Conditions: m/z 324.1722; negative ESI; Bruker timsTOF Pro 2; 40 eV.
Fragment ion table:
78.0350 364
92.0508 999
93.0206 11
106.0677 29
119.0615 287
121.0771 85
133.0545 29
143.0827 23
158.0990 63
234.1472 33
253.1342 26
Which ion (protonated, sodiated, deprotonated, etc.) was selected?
[M-H]-
What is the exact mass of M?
325.1790
Precursor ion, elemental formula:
C19H22N3O2-
Chemical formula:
C19H23N3O2
SMILES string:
CN(Cc1ncccc1C(=O)O)C1CCCN(c2ccccc2)C1
